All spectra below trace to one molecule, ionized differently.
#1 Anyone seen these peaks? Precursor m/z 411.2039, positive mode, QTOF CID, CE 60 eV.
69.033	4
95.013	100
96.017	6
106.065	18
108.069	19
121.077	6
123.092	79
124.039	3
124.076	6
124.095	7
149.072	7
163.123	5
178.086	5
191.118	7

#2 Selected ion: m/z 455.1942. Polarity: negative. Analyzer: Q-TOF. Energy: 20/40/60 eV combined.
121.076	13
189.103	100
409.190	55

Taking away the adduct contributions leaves 410.1966 from 411.2039 as [M+H]+; 410.1960 from 455.1942 as [M+HCOO]-.
Formula	C22H26N4O4
Fragments	from the [M+H]+ precursor, 149.072 C8H9N2O+; 123.092 C7H11N2+; 108.069 C6H8N2+; 106.065 C7H8N+; 95.013 C5H3O2+
Smiles	Cc1ccc(NC(=O)C2CC2)cc1NC(=O)NC1CCN(C(=O)c2ccoc2)CC1
